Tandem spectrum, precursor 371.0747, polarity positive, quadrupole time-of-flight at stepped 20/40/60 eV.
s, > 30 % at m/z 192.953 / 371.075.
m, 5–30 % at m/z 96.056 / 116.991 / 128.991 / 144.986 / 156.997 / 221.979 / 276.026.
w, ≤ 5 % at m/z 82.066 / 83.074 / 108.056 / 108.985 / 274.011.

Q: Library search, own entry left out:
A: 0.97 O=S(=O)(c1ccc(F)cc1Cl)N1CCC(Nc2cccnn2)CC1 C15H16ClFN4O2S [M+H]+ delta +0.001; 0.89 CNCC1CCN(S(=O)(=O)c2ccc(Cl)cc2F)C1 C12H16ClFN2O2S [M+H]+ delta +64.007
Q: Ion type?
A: [M+H]+
Q: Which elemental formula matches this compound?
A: C15H16ClFN4O2S
Q: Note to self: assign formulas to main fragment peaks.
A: 276.026 C11H12ClFNO2S+, 221.979 C7H6ClFNO2S+, 192.953 C6H3ClFO2S+, 128.991 C6H3ClF+, 96.056 C4H6N3+
Q: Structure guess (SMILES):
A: O=S(=O)(c1ccc(Cl)cc1F)N1CCC(Nc2cccnn2)CC1
